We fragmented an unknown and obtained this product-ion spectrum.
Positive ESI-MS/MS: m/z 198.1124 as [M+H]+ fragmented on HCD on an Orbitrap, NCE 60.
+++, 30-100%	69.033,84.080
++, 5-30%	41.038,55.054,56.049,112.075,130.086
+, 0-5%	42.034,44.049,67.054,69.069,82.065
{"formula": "C10H15NO3", "smiles": "O=C(O)C1CCCN(C(=O)C2CC2)C1"}
